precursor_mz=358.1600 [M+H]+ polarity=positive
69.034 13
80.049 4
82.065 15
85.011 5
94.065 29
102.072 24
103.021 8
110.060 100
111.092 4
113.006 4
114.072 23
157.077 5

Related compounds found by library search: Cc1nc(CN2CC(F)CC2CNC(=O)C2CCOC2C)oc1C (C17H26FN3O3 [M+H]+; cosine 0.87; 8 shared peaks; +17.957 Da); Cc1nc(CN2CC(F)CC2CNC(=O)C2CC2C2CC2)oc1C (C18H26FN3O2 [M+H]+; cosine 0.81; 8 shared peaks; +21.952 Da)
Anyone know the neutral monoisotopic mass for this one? 357.1522
Determine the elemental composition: C16H24FN3O3S
Parent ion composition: C16H25FN3O3S+
Annotate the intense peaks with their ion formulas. 114.072 C6H9FN+; 110.060 C6H8NO+; 103.021 C4H7OS+; 102.072 C5H9FN+; 94.065 C6H8N+; 85.011 C4H5S+; 82.065 C5H8N+; 69.034 C4H5O+
Tentative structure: Cc1nc(CN2CC(F)CC2CNC(=O)C2(O)CCSC2)oc1C
Instrument: Bruker timsTOF Pro 2
CE: 60 eV
Collision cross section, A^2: 181.1
